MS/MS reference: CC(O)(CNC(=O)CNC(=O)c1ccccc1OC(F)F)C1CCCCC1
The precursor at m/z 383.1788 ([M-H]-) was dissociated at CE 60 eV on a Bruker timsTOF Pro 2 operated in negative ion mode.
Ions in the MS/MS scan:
+++ (> 30 %): 93.035 [C6H5O-]; 150.056 [C8H8NO2-]
++ (5–30 %): 74.025; 87.057 [C3H7N2O-]; 97.041 [C4H5N2O-]; 102.035 [C7H4N-]; 118.029 [C7H4NO-]; 121.030 [C7H5O2-]; 125.097 [C8H13O-]; 132.047; 136.042; 137.025; 174.042 [C9H6N2O2-]; 197.130
+ (≤ 5 %): 104.049 [C7H6N-]; 105.033 [C7H5O-]; 132.043; 175.051 [C9H7N2O2-]; 193.064; 213.161 [C11H21N2O2-]
Collision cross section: 185.8
